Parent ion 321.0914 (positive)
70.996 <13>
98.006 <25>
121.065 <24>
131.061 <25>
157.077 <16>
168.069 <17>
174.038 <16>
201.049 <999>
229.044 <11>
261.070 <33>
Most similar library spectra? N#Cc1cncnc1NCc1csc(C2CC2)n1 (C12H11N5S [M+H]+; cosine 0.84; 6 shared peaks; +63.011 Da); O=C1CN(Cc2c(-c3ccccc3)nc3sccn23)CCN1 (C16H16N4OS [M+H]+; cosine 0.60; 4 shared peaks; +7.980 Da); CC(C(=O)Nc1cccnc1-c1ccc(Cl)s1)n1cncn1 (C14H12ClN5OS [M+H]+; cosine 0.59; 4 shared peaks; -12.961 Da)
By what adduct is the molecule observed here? [M+H]+
Candidate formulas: C23H12O2 (+1.2 ppm), C15H16N2O4S (+3.3 ppm), C18H12F4O (+5.3 ppm), C17H17ClO4 (+8.1 ppm), C9H21O10P (-9.7 ppm); 79 CHNOPSFCl formulas within 10 ppm
Molecular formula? C15H16N2O4S
What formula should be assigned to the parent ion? C15H17N2O4S+
Fragment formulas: 261.070 C13H13N2O2S+; 201.049 C11H9N2S+
Which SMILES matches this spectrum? COC(=O)Cc1csc(NC(=O)C(OC)c2ccccc2)n1
Instrument: Bruker timsTOF Pro 2
CE: 40 eV
CCS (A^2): 176.0
